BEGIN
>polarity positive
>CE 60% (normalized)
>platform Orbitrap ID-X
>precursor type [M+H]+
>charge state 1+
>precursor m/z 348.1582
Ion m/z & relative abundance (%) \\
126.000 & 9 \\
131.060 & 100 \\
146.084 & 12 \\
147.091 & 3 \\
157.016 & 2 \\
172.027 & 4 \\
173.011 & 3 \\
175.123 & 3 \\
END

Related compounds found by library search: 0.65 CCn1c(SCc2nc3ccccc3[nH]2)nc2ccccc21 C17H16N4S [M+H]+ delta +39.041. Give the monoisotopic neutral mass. 347.1513. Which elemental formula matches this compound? C17H22ClN5O. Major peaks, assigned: 175.123 C11H15N2+; 172.027 C6H7ClN3O+; 146.084 C9H10N2+; 131.060 C8H7N2+. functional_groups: amide; aniline nitrogen; benzene ring; pyrazole; aryl chloride. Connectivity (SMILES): CCN(CC)c1ccc(C=NNC(=O)c2c(Cl)c(C)nn2C)cc1.
